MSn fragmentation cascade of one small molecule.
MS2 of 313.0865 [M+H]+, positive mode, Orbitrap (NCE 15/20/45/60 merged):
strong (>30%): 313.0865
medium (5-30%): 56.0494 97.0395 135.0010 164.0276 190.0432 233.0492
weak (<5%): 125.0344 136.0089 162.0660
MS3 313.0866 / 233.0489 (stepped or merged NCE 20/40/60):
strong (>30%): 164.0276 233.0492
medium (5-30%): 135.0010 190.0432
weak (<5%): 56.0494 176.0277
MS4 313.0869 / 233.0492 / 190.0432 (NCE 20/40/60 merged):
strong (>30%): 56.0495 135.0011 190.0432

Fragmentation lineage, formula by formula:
C14H13N6OS+, minus C4H4N2 gives C10H9N4OS+, minus CHNO gives C9H8N3S+
- Provide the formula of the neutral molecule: C14H12N6OS
- SMILES: O=C(NC1CN(c2ncnc3ccsc23)C1)c1cnccn1
